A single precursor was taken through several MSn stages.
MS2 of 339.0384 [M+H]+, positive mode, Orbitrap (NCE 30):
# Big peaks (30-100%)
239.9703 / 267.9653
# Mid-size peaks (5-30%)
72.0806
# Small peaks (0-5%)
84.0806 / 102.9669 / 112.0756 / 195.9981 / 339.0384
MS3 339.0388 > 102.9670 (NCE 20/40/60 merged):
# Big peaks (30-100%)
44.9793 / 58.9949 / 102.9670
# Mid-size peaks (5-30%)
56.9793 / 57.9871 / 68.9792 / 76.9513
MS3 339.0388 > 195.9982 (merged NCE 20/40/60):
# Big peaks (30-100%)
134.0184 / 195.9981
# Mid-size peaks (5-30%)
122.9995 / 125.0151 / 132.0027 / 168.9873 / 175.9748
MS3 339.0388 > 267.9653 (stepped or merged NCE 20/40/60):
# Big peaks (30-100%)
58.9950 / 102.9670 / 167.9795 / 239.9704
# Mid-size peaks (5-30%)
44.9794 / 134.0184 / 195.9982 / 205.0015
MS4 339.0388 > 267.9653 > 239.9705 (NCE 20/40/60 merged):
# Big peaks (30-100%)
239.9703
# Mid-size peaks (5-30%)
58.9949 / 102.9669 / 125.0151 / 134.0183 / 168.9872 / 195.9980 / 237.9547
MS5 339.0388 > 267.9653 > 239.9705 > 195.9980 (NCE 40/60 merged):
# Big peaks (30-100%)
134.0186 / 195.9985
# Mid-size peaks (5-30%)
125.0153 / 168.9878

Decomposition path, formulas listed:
C15H16ClN2OS2+ -(C6H9NOS)-> C9H7ClNS+
C15H16ClN2OS2+ -(C4H9N)-> C11H7ClNOS2+ -(CO)-> C10H7ClNS2+ -(CS)-> C9H7ClNS+
Predicted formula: C15H15ClN2OS2. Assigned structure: O=C(CSc1nc(-c2ccc(Cl)cc2)cs1)N1CCCC1.
